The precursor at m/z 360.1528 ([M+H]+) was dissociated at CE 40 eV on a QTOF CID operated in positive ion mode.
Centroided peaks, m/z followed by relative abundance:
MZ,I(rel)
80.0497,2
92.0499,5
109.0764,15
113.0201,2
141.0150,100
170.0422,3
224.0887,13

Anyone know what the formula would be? C19H19F2N3O2. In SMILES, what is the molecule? O=C(NCc1cccnc1)C1CCN(C(=O)c2ccc(F)cc2F)CC1.
